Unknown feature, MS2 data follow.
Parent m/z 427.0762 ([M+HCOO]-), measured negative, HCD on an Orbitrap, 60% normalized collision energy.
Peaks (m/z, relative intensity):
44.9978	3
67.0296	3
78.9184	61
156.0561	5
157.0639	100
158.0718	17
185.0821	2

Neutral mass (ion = [M+HCOO]-): 427.0762 - 44.9982 = 382.0780 Da.
Elemental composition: C19H19BrN4, -3.4 ppm, RDBE 12.
Can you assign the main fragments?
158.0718 C9H8N3-, loss of C11H12BrNO2
157.0639 C9H7N3-, loss of C11H13BrNO2
156.0561 C9H6N3-, loss of C11H14BrNO2
78.9184 Br-, loss of C20H20N4O2; bromide
Everything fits Brc1cccc(C2(CNC(c3cccnc3)c3ncc[nH]3)CC2)c1, a C19H19BrN4 molecule.
